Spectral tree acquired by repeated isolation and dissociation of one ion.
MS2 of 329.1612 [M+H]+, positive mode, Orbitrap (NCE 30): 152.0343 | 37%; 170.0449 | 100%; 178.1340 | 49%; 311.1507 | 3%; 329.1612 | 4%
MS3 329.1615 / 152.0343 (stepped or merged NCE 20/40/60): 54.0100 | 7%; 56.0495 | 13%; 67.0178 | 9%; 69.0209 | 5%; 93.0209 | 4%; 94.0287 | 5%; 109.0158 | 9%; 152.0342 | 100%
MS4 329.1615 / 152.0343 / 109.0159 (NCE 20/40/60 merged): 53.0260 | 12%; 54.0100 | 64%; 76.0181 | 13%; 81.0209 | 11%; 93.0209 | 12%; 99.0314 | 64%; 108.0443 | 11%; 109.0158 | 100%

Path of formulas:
C17H21N4O3+, minus C10H15N3 gives C7H6NO3+, minus C2H3O gives C5H3NO2+
FORMULA: C17H20N4O3
SMILES: COc1cc[nH]c(=O)c1C(=O)Nc1cc(C2CC3CCC2C3)[nH]n1
